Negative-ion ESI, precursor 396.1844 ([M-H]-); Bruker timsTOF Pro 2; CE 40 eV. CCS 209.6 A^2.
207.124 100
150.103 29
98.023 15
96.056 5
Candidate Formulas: C21H24FN5O2 (+0.7 ppm), C19H29FN3O3P (-3.5 ppm), C16H33ClN3O4P (+4.9 ppm), C19H23F4N5 (+6.8 ppm), C16H31NO10 (-7.9 ppm); 68 CHNOPSFCl formulas within 10 ppm
Formula: C21H24FN5O2
Precursor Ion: C21H23FN5O2-
Smiles: CC(=O)NC(Cc1c[nH]c2cc(F)ccc12)C(=O)Nc1c(C)cnn1CC1CC1
